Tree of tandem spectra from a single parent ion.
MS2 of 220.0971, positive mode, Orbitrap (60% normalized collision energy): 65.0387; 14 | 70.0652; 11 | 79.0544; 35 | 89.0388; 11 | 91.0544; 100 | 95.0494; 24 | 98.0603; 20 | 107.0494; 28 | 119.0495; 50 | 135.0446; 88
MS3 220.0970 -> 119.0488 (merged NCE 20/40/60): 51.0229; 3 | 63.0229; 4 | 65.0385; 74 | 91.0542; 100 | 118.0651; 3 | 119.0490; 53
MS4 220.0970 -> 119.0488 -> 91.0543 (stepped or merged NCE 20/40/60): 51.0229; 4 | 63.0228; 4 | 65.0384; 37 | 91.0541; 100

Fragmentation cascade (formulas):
C12H14NO3+ -(C4H7NO2)-> C8H7O+ -(CO)-> C7H7+
Q: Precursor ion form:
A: [M+H]+
Q: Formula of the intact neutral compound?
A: C12H13NO3
Q: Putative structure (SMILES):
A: O=C(O)c1cccc(CN2CCCC2=O)c1
